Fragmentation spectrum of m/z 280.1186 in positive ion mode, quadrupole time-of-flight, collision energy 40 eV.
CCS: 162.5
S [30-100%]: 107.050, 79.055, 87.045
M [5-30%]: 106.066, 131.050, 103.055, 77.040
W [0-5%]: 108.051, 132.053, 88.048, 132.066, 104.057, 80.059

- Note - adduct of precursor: [M+H]+
- Molecular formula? C14H17NO5
- Exercise: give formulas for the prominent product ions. 131.050 C9H7O+, 106.066 C7H8N+, 103.055 C8H7+, 87.045 C4H7O2+, 79.055 C6H7+, 77.040 C6H5+
- How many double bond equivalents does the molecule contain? 7
- What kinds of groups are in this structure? carboxylic acid; amide; benzene ring
- Output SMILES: O=C(O)CC(NC(=O)C1COCCO1)c1ccccc1
